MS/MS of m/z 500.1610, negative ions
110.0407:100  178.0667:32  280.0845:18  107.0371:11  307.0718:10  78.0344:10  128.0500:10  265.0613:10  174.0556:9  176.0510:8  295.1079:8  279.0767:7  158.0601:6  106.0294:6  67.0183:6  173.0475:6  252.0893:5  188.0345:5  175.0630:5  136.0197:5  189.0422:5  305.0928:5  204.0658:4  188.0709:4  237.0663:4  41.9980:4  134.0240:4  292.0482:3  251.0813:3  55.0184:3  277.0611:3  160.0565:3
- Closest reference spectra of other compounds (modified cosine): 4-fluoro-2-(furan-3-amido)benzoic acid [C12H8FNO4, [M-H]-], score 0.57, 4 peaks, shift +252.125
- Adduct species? [M-H]-
- Possible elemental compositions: C26H24ClN7O2 (+0.6 ppm), C16H32F4N3O6PS (-0.6 ppm), C28H24FN3O5 (-3.4 ppm), C14H34Cl2FN7O5S (-4.1 ppm); 187 CHNOPSFCl formulas within 5 ppm
- Anyone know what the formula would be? C28H24FN3O5
- Which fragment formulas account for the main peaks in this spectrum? 280.0845 C16H12N2O3-; 110.0407 C6H5FN-; 107.0371 C6H5NO-
- Determine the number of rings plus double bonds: 18
- So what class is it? Organooxygen compounds / Ethers
- What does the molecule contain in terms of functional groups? amide, methoxy, benzene ring, pyridine, aryl fluoride
- Structure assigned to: Cabozantinib
- Enter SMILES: COc1cc2nccc(Oc3ccc(NC(=O)C4(C(=O)Nc5ccc(F)cc5)CC4)cc3)c2cc1OC
- Which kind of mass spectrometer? Orbitrap ID-X
- Energy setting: 60% (normalized)
